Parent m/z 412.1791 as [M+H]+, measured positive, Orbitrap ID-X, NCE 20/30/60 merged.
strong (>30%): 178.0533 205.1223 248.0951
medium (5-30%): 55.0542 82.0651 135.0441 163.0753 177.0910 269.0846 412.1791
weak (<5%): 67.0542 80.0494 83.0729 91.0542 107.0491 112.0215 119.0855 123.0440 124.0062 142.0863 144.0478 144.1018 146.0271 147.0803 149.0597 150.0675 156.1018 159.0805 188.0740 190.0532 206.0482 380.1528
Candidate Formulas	C20H29NO6S (+0.6 ppm), C17H30FNO7S (-2.1 ppm), C12H24F2N9O3P (+2.5 ppm), C16H28F3N5S2 (-4.9 ppm); 57 CHNOPSFCl formulas within 5 ppm
Formula	C20H29NO6S
Smiles	COC(=O)C1CCN(S(=O)(=O)CCCOc2cccc3c2OC(C)(C)C3)CC1
